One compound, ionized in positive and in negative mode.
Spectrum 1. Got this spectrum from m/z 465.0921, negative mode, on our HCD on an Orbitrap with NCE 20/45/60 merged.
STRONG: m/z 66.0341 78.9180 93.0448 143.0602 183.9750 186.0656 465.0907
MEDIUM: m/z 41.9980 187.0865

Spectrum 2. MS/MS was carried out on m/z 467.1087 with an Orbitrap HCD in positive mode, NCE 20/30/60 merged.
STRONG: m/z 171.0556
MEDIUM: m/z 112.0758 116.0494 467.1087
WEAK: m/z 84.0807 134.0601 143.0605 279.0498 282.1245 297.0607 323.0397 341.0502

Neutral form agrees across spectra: 466.0994 from 465.0921 as [M-H]-, 466.1014 from 467.1087 as [M+H]+.
{"formula": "C23H23BrN4O2", "fragments": "from the [M-H]- precursor, 186.0656 C10H8N3O-, 183.9750 C7H7BrN-, 143.0602 C9H7N2-, 78.9180 Br-, 66.0341 C4H4N-", "class": "Organoheterocyclic compounds > Piperidines > N-acylpiperidines", "smiles": "c1cc(C(=O)N2CCC(C(=O)Nc3ccc(Br)cc3C)CC2)n(-c2cccnc2)c1", "name": "N-(4-BROMO-2-METHYLPHENYL)-1-[1-(PYRIDIN-3-YL)-1H-PYRROLE-2-CARBONYL]PIPERIDINE-4-CARBOXAMIDE"}
